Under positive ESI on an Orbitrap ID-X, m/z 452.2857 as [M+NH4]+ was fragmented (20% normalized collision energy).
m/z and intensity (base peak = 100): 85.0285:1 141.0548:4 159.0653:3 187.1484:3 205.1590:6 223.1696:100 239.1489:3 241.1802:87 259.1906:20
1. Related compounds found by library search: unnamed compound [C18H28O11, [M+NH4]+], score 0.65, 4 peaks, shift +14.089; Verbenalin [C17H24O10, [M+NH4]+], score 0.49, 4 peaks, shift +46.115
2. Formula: C21H38O9
3. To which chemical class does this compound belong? Lipids and lipid-like molecules > Fatty Acyls > Fatty acyl glycosides
4. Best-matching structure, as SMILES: COCC1OC(OC(CCCCCC(C)=O)CCCCCC(=O)O)C(O)C(O)C1O
